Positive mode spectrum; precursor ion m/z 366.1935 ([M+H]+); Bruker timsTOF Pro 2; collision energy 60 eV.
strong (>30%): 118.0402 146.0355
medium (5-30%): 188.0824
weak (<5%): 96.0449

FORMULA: C20H23N5O2
SMILES: CC(C)n1ncc2cc(C(=O)N3CCC(Oc4ccccn4)CC3)cnc21
